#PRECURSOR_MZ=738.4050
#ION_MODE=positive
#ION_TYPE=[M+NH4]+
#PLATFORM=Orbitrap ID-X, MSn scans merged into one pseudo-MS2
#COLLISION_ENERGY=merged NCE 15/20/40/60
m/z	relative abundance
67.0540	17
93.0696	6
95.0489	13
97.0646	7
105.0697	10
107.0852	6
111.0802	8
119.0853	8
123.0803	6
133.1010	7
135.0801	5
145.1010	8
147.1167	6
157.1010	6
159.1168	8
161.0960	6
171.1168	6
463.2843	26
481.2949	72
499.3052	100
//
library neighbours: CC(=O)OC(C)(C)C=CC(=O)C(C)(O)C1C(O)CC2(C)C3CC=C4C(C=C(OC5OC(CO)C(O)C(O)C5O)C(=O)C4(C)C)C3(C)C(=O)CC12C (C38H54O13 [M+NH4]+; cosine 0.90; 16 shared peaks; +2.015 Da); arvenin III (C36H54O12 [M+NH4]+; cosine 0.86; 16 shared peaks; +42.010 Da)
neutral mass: 720.3721
formula: C38H56O13
precursor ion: C38H60NO13+
fragments: 499.3052 C30H43O6+; 481.2949 C30H41O5+; 463.2843 C30H39O4+
rdbe: 11
class: Steroids and steroid derivatives / Steroidal glycosides
np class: Terpenoids > Triterpenoids
name: Arvenin I
smiles: CC(=O)OC(C)(C)C=CC(=O)C(C)(O)C1C(O)CC2(C)C3CC=C4C(CC(OC5OC(CO)C(O)C(O)C5O)C(=O)C4(C)C)C3(C)C(=O)CC12C
main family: Cucurbitaceae
